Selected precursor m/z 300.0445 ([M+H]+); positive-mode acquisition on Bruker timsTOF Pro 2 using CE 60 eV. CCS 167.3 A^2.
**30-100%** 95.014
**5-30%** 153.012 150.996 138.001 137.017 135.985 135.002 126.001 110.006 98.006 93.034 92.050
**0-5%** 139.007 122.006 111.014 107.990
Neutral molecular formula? C14H9N3O3S
Major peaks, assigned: 153.012 C6H5N2OS+; 150.996 C6H3N2OS+; 137.017 C6H5N2S+; 135.985 C6H2NOS+; 135.002 C6H3N2S+; 92.050 C6H6N+
Substructures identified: furan; thiophene; pyrimidine
Top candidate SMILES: O=c1c2sccc2ncn1Cc1cc(-c2ccco2)on1
Record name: 3-{[5-(furan-2-yl)-1,2-oxazol-3-yl]methyl}-3H,4H-thieno[3,2-d]pyrimidin-4-one
